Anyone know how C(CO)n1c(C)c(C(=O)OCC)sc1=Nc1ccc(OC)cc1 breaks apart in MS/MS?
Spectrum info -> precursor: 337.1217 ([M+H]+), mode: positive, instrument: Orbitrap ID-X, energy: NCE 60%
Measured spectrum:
strong (>30%): 249.0323 265.0637 [C12H13N2O3S+]
medium (5-30%): 45.0333 [C2H5O+] 86.0596 88.0211 108.0565 [C7H8O+] 109.0643 [C7H9O+] 113.0164 114.0368 122.0596 129.0114 129.9954 134.0596 157.0062 221.0376 221.0742 [C11H13N2OS+] 247.0531 [C12H11N2O2S+] 250.0400 264.0561 [C12H12N2O3S+] 309.0904 [C14H17N2O4S+]
